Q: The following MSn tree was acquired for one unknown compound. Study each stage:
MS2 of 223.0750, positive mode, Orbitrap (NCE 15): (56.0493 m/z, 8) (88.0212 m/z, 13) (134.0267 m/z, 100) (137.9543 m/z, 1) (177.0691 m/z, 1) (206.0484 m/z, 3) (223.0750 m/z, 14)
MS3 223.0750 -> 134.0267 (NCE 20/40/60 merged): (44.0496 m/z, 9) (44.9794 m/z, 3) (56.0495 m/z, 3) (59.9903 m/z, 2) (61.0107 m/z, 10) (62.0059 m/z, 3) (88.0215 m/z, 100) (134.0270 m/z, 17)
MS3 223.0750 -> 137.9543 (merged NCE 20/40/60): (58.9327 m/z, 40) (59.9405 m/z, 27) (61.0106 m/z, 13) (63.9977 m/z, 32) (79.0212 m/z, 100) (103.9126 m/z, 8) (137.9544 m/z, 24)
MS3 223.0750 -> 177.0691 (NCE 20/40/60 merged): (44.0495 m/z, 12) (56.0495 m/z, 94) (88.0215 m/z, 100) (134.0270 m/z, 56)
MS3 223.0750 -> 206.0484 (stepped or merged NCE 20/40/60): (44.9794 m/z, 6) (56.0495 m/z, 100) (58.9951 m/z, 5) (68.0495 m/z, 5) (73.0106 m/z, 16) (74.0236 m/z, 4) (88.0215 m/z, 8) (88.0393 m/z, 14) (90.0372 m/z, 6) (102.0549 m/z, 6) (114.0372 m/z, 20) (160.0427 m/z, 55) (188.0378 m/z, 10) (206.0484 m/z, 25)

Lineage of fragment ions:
C7H15N2O4S+ -(C3H7NO2)-> C4H8NO2S+
C7H15N2O4S+ -(CH2O2)-> C6H13N2O2S+
C7H15N2O4S+ -(H3N)-> C7H12NO4S+
Q: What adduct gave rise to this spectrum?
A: [M+H]+
Q: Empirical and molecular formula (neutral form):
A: C7H14N2O4S
Q: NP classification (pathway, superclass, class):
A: Amino acids and Peptides / Small peptides
Q: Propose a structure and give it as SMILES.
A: NC(CCSCC(N)C(=O)O)C(=O)O
Q: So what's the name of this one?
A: L-cystathionine
Q: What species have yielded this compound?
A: Caenorhabditis elegans, Spinacia oleracea, Homo sapiens
